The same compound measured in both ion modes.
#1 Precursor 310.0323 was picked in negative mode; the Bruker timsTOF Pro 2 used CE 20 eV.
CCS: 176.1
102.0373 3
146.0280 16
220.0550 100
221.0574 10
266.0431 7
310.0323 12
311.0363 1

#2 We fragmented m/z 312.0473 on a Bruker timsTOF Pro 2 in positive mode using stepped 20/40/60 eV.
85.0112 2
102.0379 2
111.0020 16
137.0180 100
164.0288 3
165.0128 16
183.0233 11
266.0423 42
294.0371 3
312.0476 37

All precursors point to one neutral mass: 311.0396 from 310.0323 as [M-H]-; 311.0400 from 312.0473 as [M+H]+.
Give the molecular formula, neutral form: C12H13N3O3S2
Main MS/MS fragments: from the [M+H]+ precursor, 294.0371 C12H12N3O2S2+; 266.0423 C11H12N3OS2+; 165.0128 C7H5N2OS+; 164.0288 C7H6N3S+; 137.0180 C6H5N2S+
Candidate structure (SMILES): O=C(Cc1cn2ccsc2n1)NC1(C(=O)O)CCSC1
